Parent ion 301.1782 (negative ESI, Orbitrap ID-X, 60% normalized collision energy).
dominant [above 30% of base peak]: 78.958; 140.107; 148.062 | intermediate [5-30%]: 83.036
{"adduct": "[M-H]-", "candidate_formulas": "C15H22N6O (-0.1 ppm), C7H24ClFN10 (-1.1 ppm), C20H24F2 (+2.9 ppm); 9 CHNOPSFCl formulas within 5 ppm", "formula": "C15H22N6O", "groups": "amide; pyrrolidine; pyrimidine", "smiles": "Cc1cc(N2CCC(C(=O)NC(C)(C)C)C2)n2ncnc2n1"}
